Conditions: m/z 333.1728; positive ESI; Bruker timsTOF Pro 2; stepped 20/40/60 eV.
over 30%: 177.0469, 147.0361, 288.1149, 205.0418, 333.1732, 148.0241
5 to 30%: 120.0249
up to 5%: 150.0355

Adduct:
[M+H]+
What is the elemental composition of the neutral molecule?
C17H21FN4O2
Annotated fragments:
288.1149 C15H15FN3O2+; 205.0418 C10H6FN2O2+; 177.0469 C9H6FN2O+; 147.0361 C8H4FN2+
Inferred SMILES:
CN(C)C(CNC(=O)Cn1cnc2ccc(F)cc2c1=O)C1CC1
